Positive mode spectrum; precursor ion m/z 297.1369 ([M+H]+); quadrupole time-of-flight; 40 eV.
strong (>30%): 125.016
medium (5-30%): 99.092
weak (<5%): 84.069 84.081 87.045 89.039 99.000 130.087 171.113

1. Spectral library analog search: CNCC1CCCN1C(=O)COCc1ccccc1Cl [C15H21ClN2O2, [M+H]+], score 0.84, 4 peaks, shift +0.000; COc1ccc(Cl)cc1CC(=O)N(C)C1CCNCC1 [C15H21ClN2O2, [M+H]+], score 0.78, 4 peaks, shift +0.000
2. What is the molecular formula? C15H21ClN2O2
3. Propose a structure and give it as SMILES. OC(=O)CCCN1CCN(Cc2ccc(Cl)cc2)CC1
